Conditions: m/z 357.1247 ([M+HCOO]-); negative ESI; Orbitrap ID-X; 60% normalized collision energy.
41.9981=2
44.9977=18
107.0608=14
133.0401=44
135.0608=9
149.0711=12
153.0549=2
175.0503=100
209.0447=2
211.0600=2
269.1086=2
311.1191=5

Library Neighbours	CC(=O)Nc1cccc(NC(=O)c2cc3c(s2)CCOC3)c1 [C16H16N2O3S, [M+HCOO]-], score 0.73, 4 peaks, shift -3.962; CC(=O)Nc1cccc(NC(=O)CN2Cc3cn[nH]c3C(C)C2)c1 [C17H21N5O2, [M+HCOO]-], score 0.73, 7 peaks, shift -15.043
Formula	C18H17FN2O2
Precursor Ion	C19H18FN2O4-
Fragments	175.0503 C9H7N2O2-, 149.0711 C8H9N2O-, 135.0608 C9H8F-, 133.0401 C7H5N2O-, 107.0608 C6H7N2-
Groups	amide, benzene ring, aryl fluoride
Smiles	CC(=O)Nc1cccc(NC(=O)C2(c3ccc(F)cc3)CC2)c1
